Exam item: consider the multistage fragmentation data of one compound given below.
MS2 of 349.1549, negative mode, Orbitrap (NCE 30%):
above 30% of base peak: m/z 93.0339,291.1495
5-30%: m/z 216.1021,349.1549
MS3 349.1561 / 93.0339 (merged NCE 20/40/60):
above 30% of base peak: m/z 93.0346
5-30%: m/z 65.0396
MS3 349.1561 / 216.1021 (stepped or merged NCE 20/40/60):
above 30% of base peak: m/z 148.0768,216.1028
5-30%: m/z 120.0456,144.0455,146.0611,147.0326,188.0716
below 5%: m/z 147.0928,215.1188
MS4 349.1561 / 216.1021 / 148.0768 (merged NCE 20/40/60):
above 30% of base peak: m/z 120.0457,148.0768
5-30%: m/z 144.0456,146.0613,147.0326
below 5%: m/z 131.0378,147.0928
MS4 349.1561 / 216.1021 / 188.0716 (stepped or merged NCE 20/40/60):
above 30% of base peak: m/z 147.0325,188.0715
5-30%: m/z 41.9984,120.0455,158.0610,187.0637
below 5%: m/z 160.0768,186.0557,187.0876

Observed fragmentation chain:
C21H21N2O3-, minus C15H16N2O2 gives C6H5O-
1. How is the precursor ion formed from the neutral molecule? [M-H]-
2. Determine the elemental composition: C21H22N2O3
3. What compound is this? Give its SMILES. O=C(COc1ccccc1)Nc1ccc2c(c1)N(C(=O)C1CC1)CCC2
